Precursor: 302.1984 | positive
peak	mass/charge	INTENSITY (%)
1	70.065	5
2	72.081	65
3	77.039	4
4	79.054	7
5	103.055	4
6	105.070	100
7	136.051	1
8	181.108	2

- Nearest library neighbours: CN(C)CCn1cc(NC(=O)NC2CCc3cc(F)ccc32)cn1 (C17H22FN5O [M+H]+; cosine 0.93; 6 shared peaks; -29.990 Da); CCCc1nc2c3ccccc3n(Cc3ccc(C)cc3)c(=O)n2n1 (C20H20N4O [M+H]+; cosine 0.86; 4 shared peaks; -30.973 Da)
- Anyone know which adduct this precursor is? [M+H]+
- What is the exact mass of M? 301.1903
- Proposed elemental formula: C16H23N5O
- Give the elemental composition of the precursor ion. C16H24N5O+
- Determine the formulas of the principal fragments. 105.070 C8H9+; 103.055 C8H7+; 79.054 C6H7+; 72.081 C4H10N+; 70.065 C4H8N+
- What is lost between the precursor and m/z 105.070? C8H15N5O
- Proposed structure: Cc1cccc(CNC(=O)Nc2ccn(CCN(C)C)n2)c1
- Instrument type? Bruker timsTOF Pro 2
- Energy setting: 40 eV
- Collision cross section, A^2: 175.2
